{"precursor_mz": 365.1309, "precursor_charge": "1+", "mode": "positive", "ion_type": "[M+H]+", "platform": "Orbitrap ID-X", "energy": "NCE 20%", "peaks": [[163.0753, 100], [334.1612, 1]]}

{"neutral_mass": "364.1235", "formula": "C18H18F2N2O4", "class": "Benzenoids > Benzene and substituted derivatives > Phenylacetamides", "groups": "amide; phenol; alcohol; benzene ring; aryl fluoride", "smiles": "CCc1c(C(=O)NNC(=O)C(O)c2cc(F)cc(F)c2)ccc(O)c1C"}
